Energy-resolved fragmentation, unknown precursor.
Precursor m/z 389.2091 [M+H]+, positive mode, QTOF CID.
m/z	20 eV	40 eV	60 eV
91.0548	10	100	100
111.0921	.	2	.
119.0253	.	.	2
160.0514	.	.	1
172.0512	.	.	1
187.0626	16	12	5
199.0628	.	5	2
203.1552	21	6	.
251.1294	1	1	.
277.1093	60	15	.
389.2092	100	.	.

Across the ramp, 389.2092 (C22H25N6O+) is the base peak at the low end and 91.0548 (C7H7+) at the high end.
Fragments: 203.1552 C13H19N2+, 187.0626 C9H7N4O+, 91.0548 C7H7+
Formula: C22H24N6O
Smiles: O=C(Nc1ccc(-n2cccn2)nc1)N1CC2CN(Cc3ccccc3)CC2C1
